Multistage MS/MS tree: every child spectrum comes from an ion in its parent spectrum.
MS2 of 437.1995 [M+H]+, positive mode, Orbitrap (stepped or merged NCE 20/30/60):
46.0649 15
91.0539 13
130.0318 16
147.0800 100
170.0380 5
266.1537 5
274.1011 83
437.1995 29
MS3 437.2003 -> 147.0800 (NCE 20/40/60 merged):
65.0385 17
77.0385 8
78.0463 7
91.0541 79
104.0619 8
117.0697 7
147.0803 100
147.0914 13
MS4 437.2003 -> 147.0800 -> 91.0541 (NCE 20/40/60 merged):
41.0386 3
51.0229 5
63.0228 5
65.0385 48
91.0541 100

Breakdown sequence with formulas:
C24H29N4O2S+ -(C14H18N4OS)-> C10H11O+ -(C3H4O)-> C7H7+
- What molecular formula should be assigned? C24H28N4O2S
- Identify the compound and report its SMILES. CC(C)c1ccc(C(=O)NC(Cc2ccccc2)c2nnc(N3CCSCC3)o2)cc1
